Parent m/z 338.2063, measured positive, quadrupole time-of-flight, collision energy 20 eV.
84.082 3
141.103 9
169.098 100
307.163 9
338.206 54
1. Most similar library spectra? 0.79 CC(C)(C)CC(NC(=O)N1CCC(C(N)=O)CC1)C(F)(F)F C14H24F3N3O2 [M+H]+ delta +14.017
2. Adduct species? [M+H]+
3. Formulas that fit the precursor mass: C17H30ClF2NO (+1.9 ppm), C15H26F3N3O2 (+3.9 ppm), C10H27N9O2S (-5.4 ppm), C16H32ClNO4 (-8.8 ppm); 24 CHNOPSFCl formulas within 10 ppm
4. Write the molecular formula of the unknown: C15H26F3N3O2
5. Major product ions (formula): 307.163 C14H22F3N2O2+, 169.098 C8H13N2O2+, 141.103 C7H13N2O+
6. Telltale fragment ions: 84.082 = tetrahydropyridinium (piperidine type)
7. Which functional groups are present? amide, urea, piperidine, trifluoromethyl
8. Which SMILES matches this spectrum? CNC(=O)C1CCCN(C(=O)NC(CC(C)(C)C)C(F)(F)F)C1
9. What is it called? N3-methyl-N1-(1,1,1-trifluoro-4,4-dimethylpentan-2-yl)piperidine-1,3-dicarboxamide
